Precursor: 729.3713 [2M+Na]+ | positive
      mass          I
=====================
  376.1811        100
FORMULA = C21H24FN3O
INSTRUMENT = Bruker timsTOF Pro 2
COLLISION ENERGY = 20 eV
CCS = 270.2
